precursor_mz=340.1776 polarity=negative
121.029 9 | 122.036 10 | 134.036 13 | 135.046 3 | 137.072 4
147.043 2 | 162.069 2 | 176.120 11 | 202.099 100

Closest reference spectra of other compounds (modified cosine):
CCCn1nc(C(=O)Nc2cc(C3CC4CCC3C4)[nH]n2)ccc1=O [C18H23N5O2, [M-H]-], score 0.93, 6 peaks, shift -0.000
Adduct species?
[M-H]-
Formula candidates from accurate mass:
C18H23N5O2 (-0.9 ppm), C13H23F4N5O (+2.9 ppm), C12H28ClN5O4 (+5.6 ppm), C17H28ClN3O2 (-6.2 ppm); 29 CHNOPSFCl formulas within 10 ppm
What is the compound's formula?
C18H23N5O2
Major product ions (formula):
202.099 C11H12N3O-, 176.120 C10H14N3-, 134.036 C6H4N3O-
Going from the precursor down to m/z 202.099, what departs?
C7H10N2O
Candidate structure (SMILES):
Cc1nn(C)c(=O)c(C(=O)Nc2cc(C3CC4CCC3C4)[nH]n2)c1C
Which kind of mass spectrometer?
Bruker timsTOF Pro 2
Which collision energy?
60 eV
CCS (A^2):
204.3
